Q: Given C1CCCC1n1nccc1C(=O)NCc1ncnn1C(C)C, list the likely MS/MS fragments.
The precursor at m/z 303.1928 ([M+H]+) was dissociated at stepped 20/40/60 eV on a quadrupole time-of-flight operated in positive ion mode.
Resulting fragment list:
+ [below 5%]: 99.067 [C3H7N4+], 124.088 [C6H10N3+], 261.146 [C12H17N6O+]
++ [5-30%]: 82.040 [C3H4N3+], 163.087 [C9H11N2O+], 175.073 [C7H7N6+], 303.193 [C15H23N6O+]
+++ [above 30% of base peak]: 95.024 [C4H3N2O+], 193.084 [C7H9N6O+], 235.131 [C10H15N6O+]
